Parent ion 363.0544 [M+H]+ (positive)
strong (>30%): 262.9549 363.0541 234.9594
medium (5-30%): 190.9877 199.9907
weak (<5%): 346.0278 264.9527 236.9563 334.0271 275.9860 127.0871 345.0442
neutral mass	362.0467
formula	C15H14ClF3N2OS
precursor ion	C15H15ClF3N2OS+
fragments	346.0278 C15H12ClF3NOS+; 262.9549 C10H3ClF3OS+; 234.9594 C9H3ClF3S+
neutral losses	H3N (ammonia) to 346.0278
smiles	NCC1CCN(C(=O)c2sc3cc(C(F)(F)F)ccc3c2Cl)C1
instrument	Bruker timsTOF Pro 2
collision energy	stepped 20/40/60 eV
ccs	183.2
